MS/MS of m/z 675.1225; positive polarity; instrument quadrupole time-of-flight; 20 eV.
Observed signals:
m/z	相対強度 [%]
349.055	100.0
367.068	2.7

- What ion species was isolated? [2M+Na]+
- Provide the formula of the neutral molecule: C10H13F3N4O3S
- Ring/double-bond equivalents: 5
